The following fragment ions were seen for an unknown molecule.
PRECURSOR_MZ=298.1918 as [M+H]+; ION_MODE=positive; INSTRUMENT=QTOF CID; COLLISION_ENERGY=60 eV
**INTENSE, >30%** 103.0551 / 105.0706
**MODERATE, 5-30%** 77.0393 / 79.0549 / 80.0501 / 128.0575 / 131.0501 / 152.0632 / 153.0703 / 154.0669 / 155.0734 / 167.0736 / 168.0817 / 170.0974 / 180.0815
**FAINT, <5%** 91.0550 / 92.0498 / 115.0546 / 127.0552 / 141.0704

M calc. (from [M+H]+): 298.1918 - 1.0073 = 297.1845 Da
Even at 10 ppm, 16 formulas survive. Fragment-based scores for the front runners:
C18H23N3O +1.4 ppm, 96%
C15H24FN3O2 -2.5 ppm, 67%
C11H20FN9 +6.6 ppm, 88%
Given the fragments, C18H23N3O is the most plausible formula (+1.4 ppm; RDBE 9).
Observed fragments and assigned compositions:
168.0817 C12H10N+, loss of C6H14N2O
105.0706 C8H9+, loss of C10H15N3O
103.0551 C8H7+, loss of C10H17N3O
79.0549 C6H7+, loss of C12H17N3O
77.0393 C6H5+, loss of C12H19N3O; phenyl
Likely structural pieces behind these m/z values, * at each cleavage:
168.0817 *c1cccn1CCc1ccccc1
105.0706 *CCc1ccccc1
103.0551 *CCc1ccccc1
79.0549 *c1ccccc1
Output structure NCC1CCN(C(=O)c2cccn2CCc2ccccc2)C1, formula C18H23N3O.
